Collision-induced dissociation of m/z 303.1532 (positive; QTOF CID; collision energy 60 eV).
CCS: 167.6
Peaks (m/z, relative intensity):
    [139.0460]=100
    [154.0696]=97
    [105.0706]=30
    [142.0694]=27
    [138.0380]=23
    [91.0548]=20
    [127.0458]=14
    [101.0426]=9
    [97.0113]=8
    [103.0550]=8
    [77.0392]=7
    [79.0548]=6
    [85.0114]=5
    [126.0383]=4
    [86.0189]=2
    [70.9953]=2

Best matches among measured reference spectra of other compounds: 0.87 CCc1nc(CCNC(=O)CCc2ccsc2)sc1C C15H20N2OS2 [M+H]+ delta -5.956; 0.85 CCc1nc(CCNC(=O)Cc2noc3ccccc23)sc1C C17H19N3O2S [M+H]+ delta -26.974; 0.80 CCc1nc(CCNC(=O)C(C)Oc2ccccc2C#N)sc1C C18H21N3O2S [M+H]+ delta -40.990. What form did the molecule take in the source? [M+H]+. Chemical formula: C17H22N2OS. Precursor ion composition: C17H23N2OS+. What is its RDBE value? 8. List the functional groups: amide, benzene ring, thiazole. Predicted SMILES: CCc1nc(CCNC(=O)CCc2ccccc2)sc1C.
